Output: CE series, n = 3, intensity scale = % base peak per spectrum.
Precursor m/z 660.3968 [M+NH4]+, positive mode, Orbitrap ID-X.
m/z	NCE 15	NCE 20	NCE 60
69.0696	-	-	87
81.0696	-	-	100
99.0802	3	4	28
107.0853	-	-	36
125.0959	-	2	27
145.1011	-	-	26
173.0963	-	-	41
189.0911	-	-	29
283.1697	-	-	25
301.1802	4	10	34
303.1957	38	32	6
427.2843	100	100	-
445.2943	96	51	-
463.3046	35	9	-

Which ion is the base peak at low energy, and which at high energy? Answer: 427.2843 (C27H39O4+) and 81.0696 (C6H9+), respectively.
formula	C33H54O12
smiles	CC(C)(CCC(O)C(C)(O)C1CCC2(O)C3=CC(=O)C4CC(O)C(O)CC4(C)C3CCC12C)OC1OC(CO)C(O)C(O)C1O
